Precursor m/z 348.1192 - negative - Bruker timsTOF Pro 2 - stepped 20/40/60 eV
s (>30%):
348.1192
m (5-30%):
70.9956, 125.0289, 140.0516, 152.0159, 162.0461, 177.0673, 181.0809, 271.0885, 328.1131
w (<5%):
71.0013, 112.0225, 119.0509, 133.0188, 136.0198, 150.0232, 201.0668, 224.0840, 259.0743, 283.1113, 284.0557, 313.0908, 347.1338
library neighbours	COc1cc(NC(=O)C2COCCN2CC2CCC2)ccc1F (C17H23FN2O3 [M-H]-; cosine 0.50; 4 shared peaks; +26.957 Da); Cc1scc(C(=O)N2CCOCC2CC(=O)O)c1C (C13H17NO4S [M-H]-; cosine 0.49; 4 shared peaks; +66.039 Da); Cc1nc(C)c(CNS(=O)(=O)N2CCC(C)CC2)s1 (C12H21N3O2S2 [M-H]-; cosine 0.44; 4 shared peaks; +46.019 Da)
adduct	[M-H]-
formula	C17H20FN3O2S
fragments	328.1131 C17H18N3O2S-, 177.0673 C9H9N2O2-, 152.0159 C7H3FNO2-
neutral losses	FH (hydrogen fluoride) to 328.1131
smiles	N(C)(C(=O)Nc1c(F)cccc1OC)C1CCCc2nc(C)sc21
